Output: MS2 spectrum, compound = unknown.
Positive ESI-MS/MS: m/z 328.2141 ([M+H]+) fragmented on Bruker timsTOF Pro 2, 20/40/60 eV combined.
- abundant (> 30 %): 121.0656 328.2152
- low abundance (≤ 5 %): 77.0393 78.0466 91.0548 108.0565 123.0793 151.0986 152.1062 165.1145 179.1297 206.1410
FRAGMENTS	165.1145 C8H13N4+; 121.0656 C8H9O+; 91.0548 C7H7+
FORMULA	C18H25N5O
SMILES	COc1ccc(CN2CCN(c3ccnc(N(C)C)n3)CC2)cc1
NAME	4-{4-[(4-methoxyphenyl)methyl]piperazin-1-yl}-N,N-dimethylpyrimidin-2-amine
